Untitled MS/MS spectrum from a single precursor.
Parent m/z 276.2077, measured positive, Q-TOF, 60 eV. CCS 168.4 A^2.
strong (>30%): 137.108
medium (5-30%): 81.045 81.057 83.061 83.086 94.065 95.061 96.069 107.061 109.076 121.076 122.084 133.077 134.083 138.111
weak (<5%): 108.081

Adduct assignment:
[M+H]+
Determine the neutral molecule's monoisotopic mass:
275.1998
What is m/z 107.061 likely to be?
C6H7N2+
Identify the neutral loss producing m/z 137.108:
C8H13NO
Identify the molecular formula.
C16H25N3O
Tentative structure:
Cn1ccnc1C1N(C(=O)CC2CCCC2)CC1(C)C
